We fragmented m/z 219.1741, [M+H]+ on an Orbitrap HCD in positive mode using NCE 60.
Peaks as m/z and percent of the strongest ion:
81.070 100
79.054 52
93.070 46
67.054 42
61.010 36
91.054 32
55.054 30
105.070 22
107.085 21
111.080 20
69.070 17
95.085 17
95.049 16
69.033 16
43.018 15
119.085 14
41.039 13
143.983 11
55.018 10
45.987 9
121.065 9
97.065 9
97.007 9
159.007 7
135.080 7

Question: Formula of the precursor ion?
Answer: C15H23O+
Question: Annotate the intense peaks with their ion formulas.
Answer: 93.070 C7H9+, 81.070 C6H9+, 79.054 C6H7+
Question: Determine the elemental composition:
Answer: C15H22O
Question: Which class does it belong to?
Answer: Prenol lipids / Sesquiterpenoids
Question: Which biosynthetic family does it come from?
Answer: Terpenoids > Sesquiterpenoids
Question: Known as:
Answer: Nootkatone
Question: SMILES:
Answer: C=C(C)C1CCC2=CC(=O)CC(C)C2(C)C1
